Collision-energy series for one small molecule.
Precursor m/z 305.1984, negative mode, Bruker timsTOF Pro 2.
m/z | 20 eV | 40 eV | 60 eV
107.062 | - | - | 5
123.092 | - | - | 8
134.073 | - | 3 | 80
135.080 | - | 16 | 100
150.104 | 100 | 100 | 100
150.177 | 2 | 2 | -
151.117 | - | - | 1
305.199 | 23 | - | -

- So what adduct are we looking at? [M-H]-
- Write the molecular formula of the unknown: C16H26N4O2
- Give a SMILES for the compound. N(C(=O)NC(C)C1CCOCC1)c1cnc(C(C)(C)C)nc1
